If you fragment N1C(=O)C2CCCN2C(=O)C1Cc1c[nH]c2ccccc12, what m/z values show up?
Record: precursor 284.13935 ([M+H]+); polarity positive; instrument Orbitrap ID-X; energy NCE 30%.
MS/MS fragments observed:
mz,intensity,formula
70.06488,3,C4H8N+
130.06505,100,C9H8N+
132.08078,5,C9H10N+
147.04416,3,
159.09175,3,C10H11N2+
170.06020,11,C11H8NO+
